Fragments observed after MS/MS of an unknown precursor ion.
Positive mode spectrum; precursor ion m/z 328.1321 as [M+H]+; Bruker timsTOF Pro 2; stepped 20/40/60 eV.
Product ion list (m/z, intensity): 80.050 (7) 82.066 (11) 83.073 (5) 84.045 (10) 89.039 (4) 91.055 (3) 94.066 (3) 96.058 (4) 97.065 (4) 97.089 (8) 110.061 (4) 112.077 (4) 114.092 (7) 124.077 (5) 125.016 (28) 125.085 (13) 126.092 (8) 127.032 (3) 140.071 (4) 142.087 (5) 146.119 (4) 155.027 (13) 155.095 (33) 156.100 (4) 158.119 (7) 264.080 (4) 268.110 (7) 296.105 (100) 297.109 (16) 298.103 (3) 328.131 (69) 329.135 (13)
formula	C16H22ClNO4
smiles	COCC1CC(OC)CN1C(=O)COc1cccc(Cl)c1C
